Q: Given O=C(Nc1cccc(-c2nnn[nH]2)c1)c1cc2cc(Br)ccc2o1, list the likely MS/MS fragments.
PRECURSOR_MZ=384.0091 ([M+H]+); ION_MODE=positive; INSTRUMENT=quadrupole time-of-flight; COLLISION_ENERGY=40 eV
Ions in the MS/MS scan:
Major (over 30%):
117.0449; 145.0287 [C9H5O2+]; 222.9393 [C9H4BrO2+]
Moderate (5 to 30%):
90.0339 [C6H4N+]; 105.0457; 118.0425; 132.0557; 145.0396; 160.0513; 166.9494 [C7H4Br+]; 168.9482
Minor (up to 5%):
89.0375 [C7H5+]; 135.0538; 170.9637; 234.0799; 262.0720; 284.9982; 340.9918
Ion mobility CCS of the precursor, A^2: 191.7
